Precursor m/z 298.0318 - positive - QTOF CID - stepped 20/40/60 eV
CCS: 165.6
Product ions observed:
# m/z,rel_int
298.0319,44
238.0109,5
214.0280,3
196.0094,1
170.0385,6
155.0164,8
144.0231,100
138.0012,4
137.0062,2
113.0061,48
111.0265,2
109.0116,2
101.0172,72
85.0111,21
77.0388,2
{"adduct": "[M+H]+", "formula": "C11H11N3O3S2", "smiles": "c1(C(=O)NC(CC(=O)O)c2cccs2)snnc1C"}
